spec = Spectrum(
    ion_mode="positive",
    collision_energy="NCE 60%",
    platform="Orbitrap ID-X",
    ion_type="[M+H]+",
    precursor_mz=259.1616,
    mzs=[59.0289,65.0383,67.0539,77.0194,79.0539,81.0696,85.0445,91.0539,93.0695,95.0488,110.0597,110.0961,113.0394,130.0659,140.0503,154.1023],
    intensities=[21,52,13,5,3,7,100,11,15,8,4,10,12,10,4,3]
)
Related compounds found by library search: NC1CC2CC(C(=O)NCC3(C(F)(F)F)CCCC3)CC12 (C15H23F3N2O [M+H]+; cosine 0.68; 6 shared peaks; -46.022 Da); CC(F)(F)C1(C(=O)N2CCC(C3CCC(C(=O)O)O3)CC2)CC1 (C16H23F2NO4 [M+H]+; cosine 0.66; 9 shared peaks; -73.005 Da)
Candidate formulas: C13H20F2N2O (-0.2 ppm), C8H18N8O2 (-3.7 ppm), C16H19FN2 (+4.2 ppm), C10H21F3N2O2 (-4.6 ppm); 5 CHNOPSFCl formulas within 5 ppm
Elemental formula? C13H20F2N2O
Which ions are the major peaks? 85.0445 C5H6F+; 65.0383 C5H5+; 59.0289 C3H4F+
Deduced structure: CC(F)(F)C1(C(=O)N2CC3CCCC3(N)C2)CC1
